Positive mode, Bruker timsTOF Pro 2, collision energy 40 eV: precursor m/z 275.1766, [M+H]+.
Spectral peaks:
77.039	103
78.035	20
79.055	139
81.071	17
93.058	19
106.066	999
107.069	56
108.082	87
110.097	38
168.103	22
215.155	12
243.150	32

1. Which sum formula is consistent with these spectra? C16H22N2O2
2. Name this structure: methyl 2-[(2-methylpyridin-3-yl)methyl]-octahydrocyclopenta[c]pyrrole-3a-carboxylate
3. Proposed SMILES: COC(=O)C12CCCC1CN(Cc1cccnc1C)C2
